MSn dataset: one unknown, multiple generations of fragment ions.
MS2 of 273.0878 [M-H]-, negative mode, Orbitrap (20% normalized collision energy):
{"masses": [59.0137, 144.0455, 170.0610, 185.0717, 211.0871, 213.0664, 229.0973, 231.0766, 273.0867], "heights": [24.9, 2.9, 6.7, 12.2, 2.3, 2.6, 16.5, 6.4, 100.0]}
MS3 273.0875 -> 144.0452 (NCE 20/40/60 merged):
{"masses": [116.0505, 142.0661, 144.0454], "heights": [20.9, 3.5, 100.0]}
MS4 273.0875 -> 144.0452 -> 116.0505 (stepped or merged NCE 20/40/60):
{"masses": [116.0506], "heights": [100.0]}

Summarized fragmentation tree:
C14H13N2O4- -(C5H7NO3)-> C9H6NO- -(CO)-> C8H6N-
{"formula": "C14H14N2O4", "class": "Amino acids, peptides, and analogues", "smiles": "CC(=O)NC(Cc1c[nH]c2ccccc(=O)c12)C(=O)O"}
